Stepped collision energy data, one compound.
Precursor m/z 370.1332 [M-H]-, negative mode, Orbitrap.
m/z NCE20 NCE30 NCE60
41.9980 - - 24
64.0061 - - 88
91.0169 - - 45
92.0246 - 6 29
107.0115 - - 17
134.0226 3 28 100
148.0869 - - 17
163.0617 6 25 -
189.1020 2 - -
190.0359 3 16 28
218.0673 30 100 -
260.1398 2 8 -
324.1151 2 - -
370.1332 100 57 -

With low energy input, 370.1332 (C18H20N5O2S-) is the prominent product ion; with high energy input, 134.0226 (C5H2N4O-) is.
Note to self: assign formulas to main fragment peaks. 218.0673 C9H8N5O2-, 190.0359 C7H4N5O2-, 163.0617 C7H7N4O-, 134.0226 C5H2N4O-, 41.9980 CNO-. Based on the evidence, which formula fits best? C18H21N5O2S. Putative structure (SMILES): CCOc1nccn2c(CNC(=O)C3(c4cccs4)CCCC3)nnc12.
